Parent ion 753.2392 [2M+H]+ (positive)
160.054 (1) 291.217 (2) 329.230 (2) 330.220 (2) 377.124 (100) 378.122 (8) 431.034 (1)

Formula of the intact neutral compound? C20H16N4O4. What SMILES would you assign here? Cn1nnc2cc(C(=O)Nc3ccc(OCC(=O)O)c4ccccc34)ccc21. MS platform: Bruker timsTOF Pro 2. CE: 40 eV. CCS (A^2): 259.2.
